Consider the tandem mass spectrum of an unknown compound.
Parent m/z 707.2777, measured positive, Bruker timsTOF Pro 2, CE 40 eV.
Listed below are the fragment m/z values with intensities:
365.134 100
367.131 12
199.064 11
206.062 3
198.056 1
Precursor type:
[2M+Na]+
Candidate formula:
C16H26N2O2S2
SMILES:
CCC(C)(C)NC(=O)CS(=O)Cc1csc(C2CCCC2)n1
